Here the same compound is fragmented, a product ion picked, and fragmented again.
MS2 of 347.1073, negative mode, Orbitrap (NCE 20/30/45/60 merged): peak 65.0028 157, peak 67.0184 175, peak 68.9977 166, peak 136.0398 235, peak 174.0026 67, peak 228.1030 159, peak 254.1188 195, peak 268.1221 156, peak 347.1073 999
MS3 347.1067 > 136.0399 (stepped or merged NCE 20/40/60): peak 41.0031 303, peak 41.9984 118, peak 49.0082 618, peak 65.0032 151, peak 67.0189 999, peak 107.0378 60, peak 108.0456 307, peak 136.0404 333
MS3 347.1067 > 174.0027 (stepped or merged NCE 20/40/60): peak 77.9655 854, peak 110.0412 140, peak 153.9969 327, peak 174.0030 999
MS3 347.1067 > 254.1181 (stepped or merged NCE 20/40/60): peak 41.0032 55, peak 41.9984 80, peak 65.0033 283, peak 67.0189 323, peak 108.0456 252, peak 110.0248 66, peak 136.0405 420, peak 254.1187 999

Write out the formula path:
C17H19N2O4S- -(C10H13NO2S)-> C7H6NO2-
C17H19N2O4S- -(CH3NO2S)-> C16H16NO2-
adduct	[M-H]-
formula	C17H20N2O4S
smiles	CNS(=O)(=O)c1cc(C(=O)N2CCC(c3ccccc3C)C2)co1
